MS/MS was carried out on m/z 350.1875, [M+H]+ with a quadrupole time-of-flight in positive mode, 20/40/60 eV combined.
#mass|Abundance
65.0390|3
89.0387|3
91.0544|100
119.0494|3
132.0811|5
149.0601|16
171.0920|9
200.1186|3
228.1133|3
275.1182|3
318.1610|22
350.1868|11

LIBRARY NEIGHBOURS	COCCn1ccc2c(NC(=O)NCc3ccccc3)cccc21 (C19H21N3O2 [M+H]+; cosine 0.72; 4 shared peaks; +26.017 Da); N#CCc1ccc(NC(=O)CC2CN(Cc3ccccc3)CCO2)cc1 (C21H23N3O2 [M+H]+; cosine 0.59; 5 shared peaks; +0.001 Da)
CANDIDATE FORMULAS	C15H25F2N3O4 (-3.1 ppm), C21H23N3O2 (+3.4 ppm), C15H28FN3O3S (-9.5 ppm); 37 CHNOPSFCl formulas within 10 ppm
FORMULA	C21H23N3O2
DIAGNOSTIC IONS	91.0544 = benzyl/tropylium
SMILES	COCc1ccc(C(=O)N(C)Cc2cnn(Cc3ccccc3)c2)cc1
NAME	N-[(1-benzyl-1H-pyrazol-4-yl)methyl]-4-(methoxymethyl)-N-methylbenzamide
